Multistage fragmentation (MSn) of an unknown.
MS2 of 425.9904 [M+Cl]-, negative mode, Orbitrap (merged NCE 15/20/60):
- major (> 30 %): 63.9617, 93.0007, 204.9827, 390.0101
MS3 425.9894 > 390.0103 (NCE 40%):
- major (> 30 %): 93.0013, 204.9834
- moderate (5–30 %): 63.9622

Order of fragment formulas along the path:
C14H12Cl2F2N3O4S- -(ClH)-> C14H11ClF2N3O4S-
formula: C14H12ClF2N3O4S
smiles: CCS(=O)(=O)c1ncc(Cl)c(C(=O)Nc2ccc(OC(F)F)cc2)n1
